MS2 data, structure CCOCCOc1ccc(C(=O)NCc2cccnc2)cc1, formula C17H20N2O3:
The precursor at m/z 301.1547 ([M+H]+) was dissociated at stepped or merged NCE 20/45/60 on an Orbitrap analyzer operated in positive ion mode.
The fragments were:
Peak m/z  I(rel)  Ion
45.0333  0.20  C2H5O+
73.0644  0.08  C4H9O+
92.0490  0.06  C6H6N+
121.0280  0.44  C7H5O2+
128.0502  0.06
147.0437  0.02  C9H7O2+
156.0452  0.02
181.0771  0.03
193.0858  0.19  C11H13O3+
211.0865  0.03  C13H11N2O+
301.1546  1.00  C17H21N2O3+
